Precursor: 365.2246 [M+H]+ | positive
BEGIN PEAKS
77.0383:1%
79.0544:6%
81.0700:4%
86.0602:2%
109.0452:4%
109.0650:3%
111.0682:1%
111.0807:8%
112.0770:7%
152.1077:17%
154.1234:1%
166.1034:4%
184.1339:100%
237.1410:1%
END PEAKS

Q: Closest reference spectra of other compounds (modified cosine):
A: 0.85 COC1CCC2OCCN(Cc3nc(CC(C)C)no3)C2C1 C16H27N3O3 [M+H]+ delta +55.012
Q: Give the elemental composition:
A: C20H29FN2O3
Q: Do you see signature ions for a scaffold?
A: 109.0452 = fluorobenzyl
Q: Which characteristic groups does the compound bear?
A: amide; methoxy; tertiary amine; benzene ring; morpholine; aryl fluoride
Q: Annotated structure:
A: CCN(Cc1cccc(F)c1)C(=O)CN1CCOC2CCC(OC)CC21
Q: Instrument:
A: Bruker timsTOF Pro 2
Q: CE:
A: 40 eV
Q: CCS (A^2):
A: 186.3
